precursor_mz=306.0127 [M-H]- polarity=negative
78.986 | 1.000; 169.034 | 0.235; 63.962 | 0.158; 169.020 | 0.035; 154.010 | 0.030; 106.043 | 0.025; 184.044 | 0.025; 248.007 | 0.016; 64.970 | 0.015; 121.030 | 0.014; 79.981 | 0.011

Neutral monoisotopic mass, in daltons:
307.0184
Formula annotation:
C10H13NO6S2
Determine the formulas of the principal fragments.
169.034 C8H9O2S-; 78.986 CH3O2S-; 63.962 O2S-
Which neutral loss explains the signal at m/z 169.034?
C2H3NO4S
Proposed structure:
Cc1ccc(S(C)(=O)=O)cc1S(=O)(=O)NCC(=O)O
Which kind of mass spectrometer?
Orbitrap ID-X
CE:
NCE 60
